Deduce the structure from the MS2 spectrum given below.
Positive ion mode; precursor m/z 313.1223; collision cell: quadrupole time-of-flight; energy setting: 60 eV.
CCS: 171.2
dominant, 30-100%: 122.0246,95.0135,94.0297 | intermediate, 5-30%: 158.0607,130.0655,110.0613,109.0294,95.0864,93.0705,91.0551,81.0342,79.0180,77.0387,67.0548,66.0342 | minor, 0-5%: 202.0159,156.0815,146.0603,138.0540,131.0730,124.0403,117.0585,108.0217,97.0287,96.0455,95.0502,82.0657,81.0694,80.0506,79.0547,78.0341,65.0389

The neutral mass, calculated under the [M+H]+ assumption, is 313.1223 - 1.0073 = 312.1150 Da.
Taking C14H20N2O4S from the 50 candidates at 10 ppm (+2.1 ppm error, RDBE 6).
Reading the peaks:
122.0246 C6H4NO2+, loss of C8H17NO2S
95.0135 C5H3O2+, loss of C9H18N2O2S
94.0297 C5H4NO+, loss of C9H17NO3S
91.0551 C7H7+, loss of C7H14N2O4S
81.0342 C5H5O+, loss of C9H16N2O3S
77.0387 C6H5+, loss of C8H16N2O4S
67.0548 C5H7+, loss of C9H14N2O4S
Fragment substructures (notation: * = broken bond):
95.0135 *C(=O)c1ccc(*)o1
94.0297 *NCc1ccc(*)o1
81.0342 *Cc1ccc(*)o1
67.0548 *CC=CCC*
Answer: N-[(cyclohex-3-en-1-yl)methyl]-5-(methanesulfonamidomethyl)furan-2-carboxamide; C14H20N2O4S; c1(CNS(C)(=O)=O)ccc(C(=O)NCC2CC=CCC2)o1
